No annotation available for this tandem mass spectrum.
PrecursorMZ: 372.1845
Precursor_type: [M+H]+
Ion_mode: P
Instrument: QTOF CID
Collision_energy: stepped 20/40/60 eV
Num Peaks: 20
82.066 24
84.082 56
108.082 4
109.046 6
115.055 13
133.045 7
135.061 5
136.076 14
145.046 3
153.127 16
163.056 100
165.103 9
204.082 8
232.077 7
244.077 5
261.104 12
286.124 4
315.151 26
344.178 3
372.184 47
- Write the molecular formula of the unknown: C19H22FN5O2
- Which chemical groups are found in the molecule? amide; secondary amine; benzene ring; piperidine; furan; aryl fluoride
- Annotated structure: Cc1c(CNC(=O)c2nnn(C3CCNCC3)c2C)oc2ccc(F)cc12
